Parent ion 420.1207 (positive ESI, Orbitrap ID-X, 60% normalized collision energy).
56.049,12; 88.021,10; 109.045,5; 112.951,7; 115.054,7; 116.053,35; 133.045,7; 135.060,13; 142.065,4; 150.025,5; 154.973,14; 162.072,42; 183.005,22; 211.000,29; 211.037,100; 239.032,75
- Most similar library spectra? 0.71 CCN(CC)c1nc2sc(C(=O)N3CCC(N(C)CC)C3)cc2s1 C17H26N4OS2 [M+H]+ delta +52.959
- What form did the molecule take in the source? [M+H]+
- Chemical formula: C20H22FN3O2S2
- Write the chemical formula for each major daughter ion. 183.005 C7H7N2S2+, 162.072 C10H9FN+, 154.973 C5H3N2S2+, 135.060 C9H8F+, 133.045 C9H6F+, 115.054 C9H7+, 109.045 C7H6F+, 56.049 C3H6N+
- Unsaturation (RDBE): 11
- Moieties: amide, alcohol, benzene ring, pyrrolidine, thiophene, thiazole, aryl fluoride
- Structure, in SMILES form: CCN(CC)c1nc2sc(C(=O)N3CCC(O)(c4ccc(F)cc4)C3)cc2s1
